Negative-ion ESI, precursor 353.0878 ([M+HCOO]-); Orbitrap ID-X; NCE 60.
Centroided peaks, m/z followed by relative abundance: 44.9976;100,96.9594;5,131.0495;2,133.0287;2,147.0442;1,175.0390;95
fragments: 44.9976 CHO2-
formula: C15H16O7
groups: alcohol; glycoside; benzene ring
smiles: c12cc(OC3OCC(O)C(O)C3O)ccc1c(C)cc(=O)o2
